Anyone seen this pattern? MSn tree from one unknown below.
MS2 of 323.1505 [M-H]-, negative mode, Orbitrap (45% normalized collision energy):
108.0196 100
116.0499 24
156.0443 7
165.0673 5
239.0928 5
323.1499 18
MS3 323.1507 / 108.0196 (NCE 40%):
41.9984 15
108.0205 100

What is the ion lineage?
C18H19N4O2-, minus C14H17NO gives C4H2N3O-
Formula	C18H20N4O2
Smiles	O=C(Cn1ccc2ccccc21)Nc1cnn(C2CCOCC2)c1
